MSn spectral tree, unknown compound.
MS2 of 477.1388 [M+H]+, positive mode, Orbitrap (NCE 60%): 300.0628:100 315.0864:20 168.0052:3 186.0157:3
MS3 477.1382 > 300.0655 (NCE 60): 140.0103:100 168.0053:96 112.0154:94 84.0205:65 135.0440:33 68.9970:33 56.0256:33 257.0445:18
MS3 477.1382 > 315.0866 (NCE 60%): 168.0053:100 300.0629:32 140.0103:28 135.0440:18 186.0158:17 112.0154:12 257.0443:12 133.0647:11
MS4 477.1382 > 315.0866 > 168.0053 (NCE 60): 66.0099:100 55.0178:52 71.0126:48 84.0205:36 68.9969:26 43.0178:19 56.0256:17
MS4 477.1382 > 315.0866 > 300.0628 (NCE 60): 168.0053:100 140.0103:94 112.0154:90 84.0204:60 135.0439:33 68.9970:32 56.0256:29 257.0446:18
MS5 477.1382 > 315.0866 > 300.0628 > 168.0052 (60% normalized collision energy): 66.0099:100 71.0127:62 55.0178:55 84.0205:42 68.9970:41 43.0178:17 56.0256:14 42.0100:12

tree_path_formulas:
C23H25O11+ -(C6H10O5)-> C17H15O6+ -(CH3)-> C16H12O6+
Best-fit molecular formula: C23H24O11. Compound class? Flavonoids. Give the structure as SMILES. C1(CO)OC(Oc2cc3oc(-c4ccc(OC)cc4)cc(=O)c3c(O)c2OC)C(O)C(O)C1O. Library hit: linaroside.
